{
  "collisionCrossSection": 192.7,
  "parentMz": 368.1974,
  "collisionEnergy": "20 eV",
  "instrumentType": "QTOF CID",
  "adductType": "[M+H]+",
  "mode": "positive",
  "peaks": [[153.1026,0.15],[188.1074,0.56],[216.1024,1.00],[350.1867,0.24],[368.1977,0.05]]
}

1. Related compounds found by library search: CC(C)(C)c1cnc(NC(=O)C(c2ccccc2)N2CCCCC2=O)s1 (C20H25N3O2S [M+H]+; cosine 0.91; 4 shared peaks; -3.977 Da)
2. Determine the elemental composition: C21H25N3O3
3. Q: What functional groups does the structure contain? amide; lactam; methoxy; benzene ring; pyridine
4. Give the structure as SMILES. COCCc1ccnc(NC(=O)C(c2ccccc2)N2CCCCC2=O)c1
